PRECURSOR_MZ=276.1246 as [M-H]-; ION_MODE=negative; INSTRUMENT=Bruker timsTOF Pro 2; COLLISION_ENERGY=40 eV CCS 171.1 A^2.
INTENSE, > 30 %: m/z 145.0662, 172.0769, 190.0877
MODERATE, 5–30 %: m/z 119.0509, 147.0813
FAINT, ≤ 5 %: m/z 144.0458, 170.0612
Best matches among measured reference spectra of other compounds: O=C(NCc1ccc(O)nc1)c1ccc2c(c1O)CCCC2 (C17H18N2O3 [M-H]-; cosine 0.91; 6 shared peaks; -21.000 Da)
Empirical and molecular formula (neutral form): C15H19NO4
Annotation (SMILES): COC(=O)CCNC(=O)c1cc2c(cc1O)CCCC2
What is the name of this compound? methyl 3-[(3-hydroxy-5,6,7,8-tetrahydronaphthalen-2-yl)formamido]propanoate
